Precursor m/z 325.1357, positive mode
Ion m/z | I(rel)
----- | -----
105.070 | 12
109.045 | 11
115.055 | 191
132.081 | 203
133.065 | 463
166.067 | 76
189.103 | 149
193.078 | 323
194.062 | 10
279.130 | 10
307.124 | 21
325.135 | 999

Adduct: [M+H-H2O]+
Formula: C19H19FN2O3
Name: 2-(3-fluorophenyl)-N-{[(2-hydroxy-2,3-dihydro-1H-inden-1-yl)carbamoyl]methyl}acetamide
Smiles: O=C(Cc1cccc(F)c1)NCC(=O)NC1c2ccccc2CC1O
Instrument: Bruker timsTOF Pro 2
Collision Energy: 20 eV
Ccs: 174.3
